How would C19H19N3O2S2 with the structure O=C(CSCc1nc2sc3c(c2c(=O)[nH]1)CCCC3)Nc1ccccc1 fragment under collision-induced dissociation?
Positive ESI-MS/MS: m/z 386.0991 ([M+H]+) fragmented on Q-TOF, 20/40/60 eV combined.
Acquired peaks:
abundant: 106.065, 180.048, 191.064, 208.041, 265.047
less abundant: 94.066, 138.038, 163.033, 177.049, 192.062, 219.059, 251.031, 267.043, 293.041, 386.100
low abundance: 210.039
CCS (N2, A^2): 195.2
